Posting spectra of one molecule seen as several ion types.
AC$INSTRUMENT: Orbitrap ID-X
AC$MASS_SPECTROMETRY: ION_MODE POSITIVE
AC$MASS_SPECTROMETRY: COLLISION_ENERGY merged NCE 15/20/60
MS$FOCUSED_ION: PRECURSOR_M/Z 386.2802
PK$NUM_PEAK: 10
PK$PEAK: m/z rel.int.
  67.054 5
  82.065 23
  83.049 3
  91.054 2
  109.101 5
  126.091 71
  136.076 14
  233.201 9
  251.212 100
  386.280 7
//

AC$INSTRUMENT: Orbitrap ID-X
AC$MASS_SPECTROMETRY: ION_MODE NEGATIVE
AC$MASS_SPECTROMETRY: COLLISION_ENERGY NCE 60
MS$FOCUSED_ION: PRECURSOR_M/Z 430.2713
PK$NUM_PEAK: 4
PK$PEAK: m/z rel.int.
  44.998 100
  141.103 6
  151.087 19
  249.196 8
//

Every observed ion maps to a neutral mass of 385.2729 from 386.2802 as [M+H]+, 385.2731 from 430.2713 as [M+HCOO]-.
Q: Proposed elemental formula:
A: C23H35N3O2
Q: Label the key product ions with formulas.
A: from the [M+H]+ precursor, 251.212 C15H27N2O+; 233.201 C15H25N2+; 136.076 C8H10NO+; 126.091 C7H12NO+; 82.065 C5H8N+
Q: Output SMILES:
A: Cc1[nH]c(C(=O)N2CCC(CC(=O)NCCC3=CCCCC3)CC2)c(C)c1C
Q: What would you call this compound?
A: N-[2-(CYCLOHEX-1-EN-1-YL)ETHYL]-2-[1-(3,4,5-TRIMETHYL-1H-PYRROLE-2-CARBONYL)PIPERIDIN-4-YL]ACETAMIDE
